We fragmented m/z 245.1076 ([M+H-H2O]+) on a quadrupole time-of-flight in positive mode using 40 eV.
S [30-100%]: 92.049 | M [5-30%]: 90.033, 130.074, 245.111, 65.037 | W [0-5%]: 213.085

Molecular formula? C17H14N2O
Any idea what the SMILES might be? c1cc(C(=O)Nc2ncccc2C)cc2ccccc12
